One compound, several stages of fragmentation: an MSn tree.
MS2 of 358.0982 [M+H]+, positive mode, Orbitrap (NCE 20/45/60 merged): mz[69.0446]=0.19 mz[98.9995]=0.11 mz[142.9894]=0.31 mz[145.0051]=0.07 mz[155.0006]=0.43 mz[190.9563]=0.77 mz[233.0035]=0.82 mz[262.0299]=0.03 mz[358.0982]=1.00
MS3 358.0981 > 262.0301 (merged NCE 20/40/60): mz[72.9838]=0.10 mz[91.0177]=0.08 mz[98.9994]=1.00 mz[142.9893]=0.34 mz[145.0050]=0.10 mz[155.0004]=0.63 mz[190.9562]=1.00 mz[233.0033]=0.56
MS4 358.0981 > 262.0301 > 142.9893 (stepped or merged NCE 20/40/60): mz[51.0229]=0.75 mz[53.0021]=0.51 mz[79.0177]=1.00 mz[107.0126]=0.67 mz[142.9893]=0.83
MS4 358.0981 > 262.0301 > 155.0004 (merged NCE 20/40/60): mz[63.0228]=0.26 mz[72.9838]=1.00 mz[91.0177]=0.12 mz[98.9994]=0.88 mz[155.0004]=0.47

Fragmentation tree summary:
C15H21ClN3O3S+ -(C5H8N2)-> C10H13ClNO3S+
Q: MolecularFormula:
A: C15H20ClN3O3S
Q: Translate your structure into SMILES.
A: C(C)COc1cc(S(=O)(=O)NCCCn2ccnc2)ccc1Cl
